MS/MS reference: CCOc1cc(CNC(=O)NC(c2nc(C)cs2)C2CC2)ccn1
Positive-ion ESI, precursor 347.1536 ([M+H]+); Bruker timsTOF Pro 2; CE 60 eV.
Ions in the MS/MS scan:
Peak m/z;height
72.003;4
73.011;3
78.034;3
80.050;6
91.055;3
100.022;3
104.050;3
108.082;3
111.027;3
112.022;21
113.030;10
117.058;3
118.066;8
119.073;8
133.040;3
136.022;4
137.030;100
139.025;5
150.038;55
152.054;44
CCS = 183.0
